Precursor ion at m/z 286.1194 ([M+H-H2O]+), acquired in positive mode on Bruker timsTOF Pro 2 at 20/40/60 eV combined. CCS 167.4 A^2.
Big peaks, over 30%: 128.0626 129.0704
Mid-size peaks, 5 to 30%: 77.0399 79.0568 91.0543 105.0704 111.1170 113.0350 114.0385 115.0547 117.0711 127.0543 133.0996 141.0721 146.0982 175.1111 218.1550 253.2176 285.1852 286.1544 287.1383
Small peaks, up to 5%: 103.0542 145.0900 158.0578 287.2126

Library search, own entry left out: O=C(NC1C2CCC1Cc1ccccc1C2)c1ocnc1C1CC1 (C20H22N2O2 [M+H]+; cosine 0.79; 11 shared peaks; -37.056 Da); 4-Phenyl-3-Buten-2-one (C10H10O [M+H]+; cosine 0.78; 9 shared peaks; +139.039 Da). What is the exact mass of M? 303.1219. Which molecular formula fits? C15H17N3O4. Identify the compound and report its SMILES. Cc1nn(CC(=O)N2CC(O)CC2c2ccccc2)c(=O)o1. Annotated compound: 3-[2-(4-hydroxy-2-phenylpyrrolidin-1-yl)-2-oxoethyl]-5-methyl-2,3-dihydro-1,3,4-oxadiazol-2-one.
